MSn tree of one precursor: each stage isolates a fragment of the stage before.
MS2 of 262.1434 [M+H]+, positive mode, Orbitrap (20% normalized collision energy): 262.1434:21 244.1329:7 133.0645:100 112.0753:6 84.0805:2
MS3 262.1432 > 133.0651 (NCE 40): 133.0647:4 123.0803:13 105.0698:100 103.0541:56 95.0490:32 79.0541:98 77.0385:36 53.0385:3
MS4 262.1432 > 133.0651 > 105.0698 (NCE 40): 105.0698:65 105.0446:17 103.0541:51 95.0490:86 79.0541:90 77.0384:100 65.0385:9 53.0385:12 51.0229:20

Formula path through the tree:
C15H20NO3+ -(C6H11NO2)-> C9H9O+ -(CO)-> C8H9+
What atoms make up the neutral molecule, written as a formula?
C15H19NO3
Structure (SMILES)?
Cc1cc(C)cc(C(=O)N2CCCC(C(=O)O)C2)c1
Which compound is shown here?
1-(3,5-dimethylbenzoyl)piperidine-3-carboxylic acid
